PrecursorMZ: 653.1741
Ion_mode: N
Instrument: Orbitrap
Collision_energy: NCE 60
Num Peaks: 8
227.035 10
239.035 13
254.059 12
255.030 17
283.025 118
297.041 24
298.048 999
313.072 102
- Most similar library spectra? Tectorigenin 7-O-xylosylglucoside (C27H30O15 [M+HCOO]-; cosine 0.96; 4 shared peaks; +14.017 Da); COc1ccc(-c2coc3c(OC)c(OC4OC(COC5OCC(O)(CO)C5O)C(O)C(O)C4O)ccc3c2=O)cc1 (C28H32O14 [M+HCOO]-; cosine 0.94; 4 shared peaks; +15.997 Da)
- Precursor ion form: [M+HCOO]-
- What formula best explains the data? C28H32O15
- MS2 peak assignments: 313.072 C17H13O6-, 298.048 C16H10O6-
- Can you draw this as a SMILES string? OC1C(Oc2cc3occ(-c4ccc(OC)cc4)c(=O)c3c(O)c2OC)OC(COC2OCC(O)C(O)C2O)C(O)C1O
- Which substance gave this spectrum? Kakkalide
